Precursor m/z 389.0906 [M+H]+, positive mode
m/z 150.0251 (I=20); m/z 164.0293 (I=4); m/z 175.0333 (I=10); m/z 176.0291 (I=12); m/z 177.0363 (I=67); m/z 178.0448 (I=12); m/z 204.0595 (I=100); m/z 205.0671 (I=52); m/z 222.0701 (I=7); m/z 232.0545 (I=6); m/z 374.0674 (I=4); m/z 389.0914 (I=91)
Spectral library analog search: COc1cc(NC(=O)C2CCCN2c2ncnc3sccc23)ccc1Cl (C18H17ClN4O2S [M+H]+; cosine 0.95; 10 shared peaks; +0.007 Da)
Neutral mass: 388.0828
Empirical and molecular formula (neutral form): C18H17FN4OS2
Identify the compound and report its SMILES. CSc1ccc(NC(=O)C2CCCN2c2ncnc3sccc23)cc1F
MS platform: Bruker timsTOF Pro 2
Which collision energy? 40 eV
Collision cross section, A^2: 195.6
